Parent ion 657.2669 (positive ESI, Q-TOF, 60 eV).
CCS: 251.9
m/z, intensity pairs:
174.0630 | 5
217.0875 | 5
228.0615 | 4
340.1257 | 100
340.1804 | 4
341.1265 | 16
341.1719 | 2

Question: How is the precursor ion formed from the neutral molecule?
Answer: [2M+Na]+
Question: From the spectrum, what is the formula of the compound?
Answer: C16H19N3O4
Question: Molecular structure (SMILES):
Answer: COc1ccccc1OCC(=O)N1CCC(c2nc(C)no2)C1
Question: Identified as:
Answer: 2-(2-methoxyphenoxy)-1-[3-(3-methyl-1,2,4-oxadiazol-5-yl)pyrrolidin-1-yl]ethan-1-one
